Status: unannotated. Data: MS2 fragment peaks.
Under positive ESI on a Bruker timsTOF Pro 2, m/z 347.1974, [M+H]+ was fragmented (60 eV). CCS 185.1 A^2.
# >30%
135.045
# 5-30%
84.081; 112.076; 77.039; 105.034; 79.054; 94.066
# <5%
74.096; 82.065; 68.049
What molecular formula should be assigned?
C19H26N2O4
Any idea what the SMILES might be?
c12cc(CC(=O)N3CCC(C(=O)N(C)C(C)C)CC3)ccc1OCO2
